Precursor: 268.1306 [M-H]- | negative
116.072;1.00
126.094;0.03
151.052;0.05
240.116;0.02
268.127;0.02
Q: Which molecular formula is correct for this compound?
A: C12H19N3O4
Q: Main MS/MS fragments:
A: 151.052 C7H7N2O2-; 116.072 C5H10NO2-
Q: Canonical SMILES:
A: O=C(CCNC(CCC)C(=O)O)Nc1cc(C)on1
Q: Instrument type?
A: Bruker timsTOF Pro 2
Q: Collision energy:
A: stepped 20/40/60 eV
Q: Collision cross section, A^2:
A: 171.8
